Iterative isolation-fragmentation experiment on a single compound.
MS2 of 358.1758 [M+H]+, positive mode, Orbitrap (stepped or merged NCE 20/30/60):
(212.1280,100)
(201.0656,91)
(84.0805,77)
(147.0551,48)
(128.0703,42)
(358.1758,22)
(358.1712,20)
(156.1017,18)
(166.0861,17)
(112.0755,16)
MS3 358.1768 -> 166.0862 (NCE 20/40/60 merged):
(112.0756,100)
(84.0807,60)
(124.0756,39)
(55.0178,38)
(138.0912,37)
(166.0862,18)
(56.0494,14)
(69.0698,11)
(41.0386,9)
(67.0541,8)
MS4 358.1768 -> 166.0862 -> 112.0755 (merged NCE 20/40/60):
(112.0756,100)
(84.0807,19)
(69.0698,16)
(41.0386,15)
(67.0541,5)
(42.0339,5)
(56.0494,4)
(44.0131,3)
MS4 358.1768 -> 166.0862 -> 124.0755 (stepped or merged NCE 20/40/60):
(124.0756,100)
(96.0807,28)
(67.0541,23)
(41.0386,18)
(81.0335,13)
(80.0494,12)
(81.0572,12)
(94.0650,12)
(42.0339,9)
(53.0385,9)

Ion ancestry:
C19H24N3O4+ -(C10H12N2O2)-> C9H12NO2+ -(C3H2O)-> C6H10NO+
C19H24N3O4+ -(C10H12N2O2)-> C9H12NO2+ -(C2H2O)-> C7H10NO+
Predicted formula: C19H23N3O4
Putative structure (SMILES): CCOC(=O)C1CCCN(C(=O)CCn2cnc3ccccc3c2=O)C1
